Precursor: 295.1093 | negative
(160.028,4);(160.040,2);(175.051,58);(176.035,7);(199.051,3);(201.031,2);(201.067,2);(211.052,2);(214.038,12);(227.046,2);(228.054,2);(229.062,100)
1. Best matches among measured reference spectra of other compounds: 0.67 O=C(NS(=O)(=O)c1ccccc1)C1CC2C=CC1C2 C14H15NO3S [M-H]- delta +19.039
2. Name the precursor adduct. [M-H]-
3. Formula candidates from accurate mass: C17H16N2O3 (+1.6 ppm), C11H22Cl2N4O (-1.7 ppm), C7H17ClF4N6 (+8.9 ppm), C11H21ClN2O5 (+9.0 ppm); 36 CHNOPSFCl formulas within 10 ppm
4. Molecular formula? C17H16N2O3
5. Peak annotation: 229.062 C12H9N2O3-; 214.038 C11H6N2O3-; 175.051 C9H7N2O2-
6. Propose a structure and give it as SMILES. CN1C(=O)c2ccc(NC(=O)C3CC4C=CC3C4)cc2C1=O
7. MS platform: Bruker timsTOF Pro 2
8. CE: 40 eV
9. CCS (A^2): 184.9
